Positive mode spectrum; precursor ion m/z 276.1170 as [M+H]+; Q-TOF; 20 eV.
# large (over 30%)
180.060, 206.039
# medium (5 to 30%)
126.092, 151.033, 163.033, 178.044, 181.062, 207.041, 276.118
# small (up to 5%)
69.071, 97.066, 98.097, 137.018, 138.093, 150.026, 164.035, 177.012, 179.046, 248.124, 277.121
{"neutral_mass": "275.1092", "formula": "C14H17N3OS", "groups": "amide; nitrile; thiophene", "smiles": "C1c2sc(N)c(C#N)c2CCN1C(=O)C(C)C1CC1"}
